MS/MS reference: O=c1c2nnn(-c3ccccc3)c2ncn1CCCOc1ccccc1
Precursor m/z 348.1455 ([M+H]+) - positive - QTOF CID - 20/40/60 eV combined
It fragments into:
      m/z Rel. Int.
 348.1460       100
 254.1045       100
 198.0677        71
 168.0566        54
 170.0722        44
 226.0986        39
 185.0595        35
 143.0614        29
 141.0457        18
 116.0505        16
Ion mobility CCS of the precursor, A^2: 174.3
